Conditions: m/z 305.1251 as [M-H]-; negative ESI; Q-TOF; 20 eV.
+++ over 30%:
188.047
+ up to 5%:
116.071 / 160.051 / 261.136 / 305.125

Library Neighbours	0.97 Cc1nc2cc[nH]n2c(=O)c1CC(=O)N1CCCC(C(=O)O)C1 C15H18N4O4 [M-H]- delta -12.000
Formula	C14H18N4O4
Fragments	188.047 C9H6N3O2-, 160.051 C8H6N3O-, 116.071 C5H10NO2-
Groups	carboxylic acid; amide; pyrazole; pyrimidine
Name	2-(2-{5-methyl-7-oxo-4H,7H-pyrazolo[1,5-a]pyrimidin-6-yl}-N-propylacetamido)acetic acid
Smiles	CCCN(CC(=O)O)C(=O)Cc1c(C)[nH]c2ccnn2c1=O
